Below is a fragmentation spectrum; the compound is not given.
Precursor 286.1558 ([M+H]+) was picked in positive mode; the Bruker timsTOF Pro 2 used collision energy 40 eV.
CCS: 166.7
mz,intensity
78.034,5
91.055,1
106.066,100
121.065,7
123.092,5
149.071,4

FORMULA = C16H19N3O2
SMILES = COc1cccc(CNC(=O)NC(C)c2ccccn2)c1
